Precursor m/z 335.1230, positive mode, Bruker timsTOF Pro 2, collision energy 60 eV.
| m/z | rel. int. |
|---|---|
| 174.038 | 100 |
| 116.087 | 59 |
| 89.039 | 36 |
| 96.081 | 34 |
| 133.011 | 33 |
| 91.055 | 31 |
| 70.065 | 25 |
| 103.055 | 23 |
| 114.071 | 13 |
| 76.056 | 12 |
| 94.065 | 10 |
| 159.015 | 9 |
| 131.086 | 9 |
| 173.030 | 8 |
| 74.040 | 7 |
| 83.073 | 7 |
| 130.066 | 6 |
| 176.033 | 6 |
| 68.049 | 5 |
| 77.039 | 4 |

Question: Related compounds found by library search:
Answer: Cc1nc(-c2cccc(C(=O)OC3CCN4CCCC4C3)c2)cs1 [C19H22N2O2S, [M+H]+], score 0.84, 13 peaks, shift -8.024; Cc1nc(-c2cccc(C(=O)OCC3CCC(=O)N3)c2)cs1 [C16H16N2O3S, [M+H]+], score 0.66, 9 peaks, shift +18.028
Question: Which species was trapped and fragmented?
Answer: [M+H]+
Question: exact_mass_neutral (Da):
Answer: 334.1151
Question: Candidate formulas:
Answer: C17H16F6 (+0.3 ppm), C17H19FN2O2S (+1.8 ppm), C10H22ClF2N4O2P (+6.1 ppm), C12H17F3N6S (-9.1 ppm), C11H20Cl2N8 (-9.2 ppm); 77 CHNOPSFCl formulas within 10 ppm
Question: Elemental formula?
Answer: C17H19FN2O2S
Question: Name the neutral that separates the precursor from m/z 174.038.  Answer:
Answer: C7H12FNO2
Question: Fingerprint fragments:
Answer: 70.065 = pyrrolinium (proline/pyrrolidine immonium)
Question: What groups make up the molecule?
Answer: ester; tertiary amine; benzene ring; pyrrolidine; thiazole
Question: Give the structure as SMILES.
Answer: Cc1nc(-c2cccc(C(=O)OC3CCN(CCF)C3)c2)cs1
